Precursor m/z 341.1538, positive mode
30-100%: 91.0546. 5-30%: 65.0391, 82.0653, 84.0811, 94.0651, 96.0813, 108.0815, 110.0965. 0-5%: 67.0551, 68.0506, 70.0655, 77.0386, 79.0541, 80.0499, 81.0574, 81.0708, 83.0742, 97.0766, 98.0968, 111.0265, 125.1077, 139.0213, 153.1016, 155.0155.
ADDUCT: [M+H]+
NEUTRAL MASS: 340.1457
FORMULA: C16H24N2O4S
DIAGNOSTIC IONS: 84.0811 = tetrahydropyridinium (piperidine type); 77.0386 = phenyl
SMILES: COCC(=O)N1CCCC(CNS(=O)(=O)c2ccc(C)cc2)C1
INSTRUMENT: Bruker timsTOF Pro 2
COLLISION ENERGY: 60 eV
CCS: 177.2
